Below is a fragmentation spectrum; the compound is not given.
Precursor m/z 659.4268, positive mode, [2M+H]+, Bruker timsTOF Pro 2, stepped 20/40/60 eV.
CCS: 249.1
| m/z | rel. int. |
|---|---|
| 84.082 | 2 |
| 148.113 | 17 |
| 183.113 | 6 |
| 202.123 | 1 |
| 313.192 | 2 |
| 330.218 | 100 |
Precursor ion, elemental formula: C38H55N6O4+
Neutral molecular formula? C19H27N3O2
What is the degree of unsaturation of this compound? 8
Does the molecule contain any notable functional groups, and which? amide; lactam; primary amine; benzene ring; piperidine
Resolved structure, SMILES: Cc1cc(C)c(N2CC(C(=O)N3CCCC(N)C3)CC2=O)c(C)c1
